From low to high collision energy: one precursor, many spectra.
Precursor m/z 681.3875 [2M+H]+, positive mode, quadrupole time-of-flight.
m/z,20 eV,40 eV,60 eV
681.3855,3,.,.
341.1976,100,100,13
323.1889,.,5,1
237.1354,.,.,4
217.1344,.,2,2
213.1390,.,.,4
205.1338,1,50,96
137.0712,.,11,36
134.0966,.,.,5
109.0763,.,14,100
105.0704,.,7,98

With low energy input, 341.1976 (C19H25N4O2+) is the prominent product ion; with high energy input, 109.0763 (C6H9N2+) is.
Question: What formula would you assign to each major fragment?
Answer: 341.1976 C19H25N4O2+; 205.1338 C12H17N2O+; 137.0712 C7H9N2O+; 109.0763 C6H9N2+; 105.0704 C8H9+
Question: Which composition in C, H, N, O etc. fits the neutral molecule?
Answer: C19H24N4O2
Question: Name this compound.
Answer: 2-(3,5-dimethyl-1H-pyrazol-4-yl)-N-{1-[(4-methylphenyl)methyl]-2-oxopyrrolidin-3-yl}acetamide
Question: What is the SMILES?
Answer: Cc1ccc(CN2CCC(NC(=O)Cc3c(C)n[nH]c3C)C2=O)cc1
